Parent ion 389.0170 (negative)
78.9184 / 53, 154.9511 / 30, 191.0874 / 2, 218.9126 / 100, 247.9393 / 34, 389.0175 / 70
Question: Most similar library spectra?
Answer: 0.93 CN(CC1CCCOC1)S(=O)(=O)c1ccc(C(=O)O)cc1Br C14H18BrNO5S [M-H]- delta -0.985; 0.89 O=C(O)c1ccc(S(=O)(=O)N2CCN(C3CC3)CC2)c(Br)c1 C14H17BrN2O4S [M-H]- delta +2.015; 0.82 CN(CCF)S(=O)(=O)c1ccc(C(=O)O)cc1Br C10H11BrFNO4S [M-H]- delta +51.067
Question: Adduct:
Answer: [M-H]-
Question: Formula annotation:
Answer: C14H19BrN2O4S
Question: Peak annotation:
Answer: 247.9393 C7H7BrNO2S-, 218.9126 C6H4BrO2S-, 78.9184 Br-
Question: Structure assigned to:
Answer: 3-bromo-4-[methyl(1-methylpiperidin-3-yl)sulfamoyl]benzoic acid
Question: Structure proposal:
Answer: CN1CCCC(N(C)S(=O)(=O)c2ccc(C(=O)O)cc2Br)C1
Question: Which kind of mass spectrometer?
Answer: Bruker timsTOF Pro 2
Question: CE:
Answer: stepped 20/40/60 eV
Question: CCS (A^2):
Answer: 183.6
